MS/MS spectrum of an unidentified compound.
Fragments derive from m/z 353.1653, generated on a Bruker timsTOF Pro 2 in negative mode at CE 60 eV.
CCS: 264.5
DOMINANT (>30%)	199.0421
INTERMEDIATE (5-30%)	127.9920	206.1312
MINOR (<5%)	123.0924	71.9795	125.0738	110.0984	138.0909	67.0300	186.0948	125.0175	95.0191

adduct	[M-H]-
fragments	127.9920 C3H2N3OS-
formula	C16H26N4O3S
rdbe	6
smiles	O=C(CSc1n[nH]c(=O)n1CC1CCCO1)NC1CCCCCC1
